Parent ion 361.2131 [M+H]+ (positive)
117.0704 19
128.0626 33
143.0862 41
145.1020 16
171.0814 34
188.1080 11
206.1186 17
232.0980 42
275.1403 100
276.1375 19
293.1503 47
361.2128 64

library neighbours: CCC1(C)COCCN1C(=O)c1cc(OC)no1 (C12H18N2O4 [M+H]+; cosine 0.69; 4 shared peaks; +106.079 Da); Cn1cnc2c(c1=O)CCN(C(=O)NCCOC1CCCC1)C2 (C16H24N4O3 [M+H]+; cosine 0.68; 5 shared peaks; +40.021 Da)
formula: C20H28N2O4
fragments: 293.1503 C15H21N2O4+, 275.1403 C15H19N2O3+, 232.0980 C13H14NO3+
groups: carboxylic acid; urea; benzene ring; piperidine
smiles: O=C(O)c1ccccc1C1CCN(C(=O)NCCOC2CCCC2)CC1
instrument: Bruker timsTOF Pro 2
collision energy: stepped 20/40/60 eV
ccs: 193.4
